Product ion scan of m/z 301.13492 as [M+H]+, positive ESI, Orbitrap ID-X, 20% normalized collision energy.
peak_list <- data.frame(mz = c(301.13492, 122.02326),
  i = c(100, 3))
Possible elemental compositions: C9H19ClF2N6O (-0.2 ppm), C17H17FN2O2 (+0.8 ppm), C10H25N2O4PS (+1.3 ppm), C19H21ClO (-1.5 ppm), C11H23Cl2FN4 (-2.5 ppm); 18 CHNOPSFCl formulas within 5 ppm
So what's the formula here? C17H17FN2O2
Total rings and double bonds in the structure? 10
Key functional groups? amide, benzene ring, pyridine, pyrrolidine, aryl fluoride
Give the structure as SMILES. O=C(c1cc[nH]c(=O)c1)N1CCC(Cc2ccc(F)cc2)C1
